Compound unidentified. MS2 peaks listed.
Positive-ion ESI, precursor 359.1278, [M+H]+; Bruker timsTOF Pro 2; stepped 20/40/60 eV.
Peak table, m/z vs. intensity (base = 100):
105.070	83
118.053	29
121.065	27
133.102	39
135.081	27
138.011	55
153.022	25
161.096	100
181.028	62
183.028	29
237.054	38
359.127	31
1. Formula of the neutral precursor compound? C18H19ClN4O2
2. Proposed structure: c1(-c2cccc(Cl)c2)nnn(CC(O)COc2c(C)cccc2C)n1
